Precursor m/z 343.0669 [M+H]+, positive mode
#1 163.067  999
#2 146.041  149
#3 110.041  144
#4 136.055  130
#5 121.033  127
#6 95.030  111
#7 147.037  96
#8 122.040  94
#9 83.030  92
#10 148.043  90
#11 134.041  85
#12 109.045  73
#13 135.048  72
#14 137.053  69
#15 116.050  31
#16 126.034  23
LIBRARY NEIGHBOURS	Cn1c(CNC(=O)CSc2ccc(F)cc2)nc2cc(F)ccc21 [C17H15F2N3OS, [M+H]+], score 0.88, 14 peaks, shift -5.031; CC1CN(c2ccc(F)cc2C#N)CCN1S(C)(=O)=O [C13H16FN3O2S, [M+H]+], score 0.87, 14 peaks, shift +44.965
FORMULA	C16H11FN4O2S
FRAGMENTS	163.067 C9H8FN2+, 147.037 C8H4FN2+, 137.053 C7H6FN2+, 109.045 C7H6F+
DIAGNOSTIC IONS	109.045 = fluorobenzyl
SMILES	n1(C)c(=O)c(Cn2cnc3ccsc3c2=O)nc2cc(F)ccc21
INSTRUMENT	Bruker timsTOF Pro 2
COLLISION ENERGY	60 eV
CCS	176.8
